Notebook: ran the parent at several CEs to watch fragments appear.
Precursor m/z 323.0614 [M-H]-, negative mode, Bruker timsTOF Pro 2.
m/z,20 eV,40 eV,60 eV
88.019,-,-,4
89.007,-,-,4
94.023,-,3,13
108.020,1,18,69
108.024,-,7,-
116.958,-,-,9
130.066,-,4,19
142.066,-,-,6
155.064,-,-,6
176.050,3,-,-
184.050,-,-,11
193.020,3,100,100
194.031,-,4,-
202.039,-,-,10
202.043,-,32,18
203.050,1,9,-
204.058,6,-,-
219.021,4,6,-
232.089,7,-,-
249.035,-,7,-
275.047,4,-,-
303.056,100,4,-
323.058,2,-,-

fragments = 303.056 C13H11N4O3S-; 202.043 C10H5FN3O-; 184.050 C10H6N3O-; 108.020 C4H2N3O-; 94.023 C6H3F-
formula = C13H13FN4O3S
smiles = [nH]1cc(NC(=O)c2ccc(F)c(S(=O)(=O)NC3CC3)c2)cn1
name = 3-(cyclopropylsulfamoyl)-4-fluoro-N-(1H-pyrazol-4-yl)benzamide
